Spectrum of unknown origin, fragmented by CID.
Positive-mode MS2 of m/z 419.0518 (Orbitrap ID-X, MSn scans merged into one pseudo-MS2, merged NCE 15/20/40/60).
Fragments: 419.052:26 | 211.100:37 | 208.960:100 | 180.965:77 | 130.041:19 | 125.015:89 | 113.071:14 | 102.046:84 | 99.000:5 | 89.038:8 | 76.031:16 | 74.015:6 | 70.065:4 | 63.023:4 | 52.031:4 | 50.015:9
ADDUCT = [M+H]+
FORMULA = C20H20BrClN2O
GROUPS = amide; tertiary amine; benzene ring; piperazine; aryl chloride; aryl bromide
SMILES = O=C(C=Cc1ccc(Br)cc1)N1CCN(Cc2ccc(Cl)cc2)CC1
